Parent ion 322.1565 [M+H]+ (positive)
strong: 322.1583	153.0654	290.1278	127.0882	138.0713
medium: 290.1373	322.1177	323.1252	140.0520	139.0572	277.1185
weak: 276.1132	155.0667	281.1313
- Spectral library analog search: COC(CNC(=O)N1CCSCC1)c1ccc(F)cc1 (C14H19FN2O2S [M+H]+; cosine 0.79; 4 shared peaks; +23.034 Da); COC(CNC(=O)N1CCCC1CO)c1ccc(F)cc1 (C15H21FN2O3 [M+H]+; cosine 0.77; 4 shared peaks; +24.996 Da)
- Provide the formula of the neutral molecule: C16H20FN3O3
- Major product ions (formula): 276.1132 C14H15FN3O2+, 153.0654 C7H9N2O2+, 139.0572 C8H8FO+, 138.0713 C8H9FN+, 127.0882 C6H11N2O+
- Candidate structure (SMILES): COCc1ccc(CNC(=O)c2c(C)nn(C)c2OC)cc1F
- Which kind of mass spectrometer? Bruker timsTOF Pro 2
- CE: 20 eV
- CCS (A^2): 173.8
